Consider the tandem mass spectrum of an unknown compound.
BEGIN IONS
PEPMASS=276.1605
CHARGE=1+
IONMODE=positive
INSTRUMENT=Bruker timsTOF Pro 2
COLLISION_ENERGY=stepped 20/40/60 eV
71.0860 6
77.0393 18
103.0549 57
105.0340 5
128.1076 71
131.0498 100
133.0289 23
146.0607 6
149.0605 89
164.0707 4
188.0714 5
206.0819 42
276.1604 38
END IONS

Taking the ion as [M+H]+, the neutral mass is 276.1605 - 1.0073 = 275.1532 Da.
Within 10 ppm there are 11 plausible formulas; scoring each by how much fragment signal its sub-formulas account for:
C16H21NO3 +3.9 ppm, 99%
C11H22ClN5O +7.0 ppm, 51%
C10H22N5O2P +7.7 ppm, 24%
C9H18FN7O2 +9.5 ppm, 24%
Going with C16H21NO3 here - most fragments fit it, +3.9 ppm off, RDBE 7.
Product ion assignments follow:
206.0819 C11H12NO3+, loss of C5H10
149.0605 C9H9O2+, loss of C7H13NO
131.0498 C9H7O+, loss of C7H15NO2
128.1076 C7H14NO+, loss of C9H8O2
103.0549 C8H7+, loss of C8H15NO3
Give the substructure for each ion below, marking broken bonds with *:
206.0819 *N(C)C(=O)CC1OC(=O)c2ccccc21
149.0605 *CC1OC(=O)c2ccccc21
128.1076 *C(=O)N(C)C(CC)CC
The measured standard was N-methyl-2-(3-oxo-1,3-dihydro-2-benzofuran-1-yl)-N-(pentan-3-yl)acetamide (C16H21NO3), SMILES CCC(CC)N(C)C(=O)CC1OC(=O)c2ccccc21.
